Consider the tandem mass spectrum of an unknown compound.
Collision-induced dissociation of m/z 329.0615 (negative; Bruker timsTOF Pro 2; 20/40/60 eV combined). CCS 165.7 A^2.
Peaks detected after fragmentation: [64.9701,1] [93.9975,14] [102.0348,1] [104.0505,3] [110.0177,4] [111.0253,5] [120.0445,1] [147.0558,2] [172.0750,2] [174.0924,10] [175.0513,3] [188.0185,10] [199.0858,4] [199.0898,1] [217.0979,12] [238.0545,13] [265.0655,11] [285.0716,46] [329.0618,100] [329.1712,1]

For [M-H]- the neutral molecule weighs 329.0615 + 1.0073 = 330.0688.
Taking C13H15FN2O5S from the 95 candidates at 10 ppm (+0.6 ppm error, RDBE 7).
Annotated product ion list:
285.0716 C12H14FN2O3S-, loss of carbon dioxide (CO2)
265.0655 C12H13N2O3S-, loss of CHFO2
238.0545 C11H12NO3S-, loss of C2H2FNO2
188.0185 C7H7FNO2S-, loss of C6H7NO3
174.0924 C11H12NO-, loss of C2H2FNO4S
93.9975 CH4NO2S-, loss of C12H10FNO3
With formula C13H15FN2O5S, the structure that explains the spectrum is c1c(C(=O)N2CCC(C(=O)O)C2)ccc(F)c1S(=O)(=O)NC.
